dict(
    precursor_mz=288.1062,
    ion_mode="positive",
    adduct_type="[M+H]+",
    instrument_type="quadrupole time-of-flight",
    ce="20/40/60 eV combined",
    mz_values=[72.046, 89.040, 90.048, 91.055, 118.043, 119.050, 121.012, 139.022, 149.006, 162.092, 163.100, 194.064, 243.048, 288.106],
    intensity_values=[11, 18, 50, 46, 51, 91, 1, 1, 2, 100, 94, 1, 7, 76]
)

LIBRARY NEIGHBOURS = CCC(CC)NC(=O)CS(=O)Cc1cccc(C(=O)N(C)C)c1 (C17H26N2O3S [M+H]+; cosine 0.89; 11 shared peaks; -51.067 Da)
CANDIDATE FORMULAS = C11H20F3NS2 (0.0 ppm), C14H11F2N5 (+2.3 ppm), C16H17NO2S (+3.2 ppm), C8H16ClF2N5O2 (+10.0 ppm); 30 CHNOPSFCl formulas within 10 ppm
FORMULA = C16H17NO2S
PRECURSOR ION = C16H18NO2S+
SMILES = CN(C)C(=O)c1cccc(CSc2ccc(O)cc2)c1
